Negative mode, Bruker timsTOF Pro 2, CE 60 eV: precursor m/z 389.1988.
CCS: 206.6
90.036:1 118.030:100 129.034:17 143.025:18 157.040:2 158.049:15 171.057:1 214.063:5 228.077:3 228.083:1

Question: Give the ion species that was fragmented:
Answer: [M-H]-
Question: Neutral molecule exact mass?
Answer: 390.2056
Question: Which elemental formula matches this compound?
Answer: C23H26N4O2
Question: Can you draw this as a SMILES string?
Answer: COc1ccc(-c2cc(C(=O)N3CCN(C)CC3Cc3ccccc3)[nH]n2)cc1
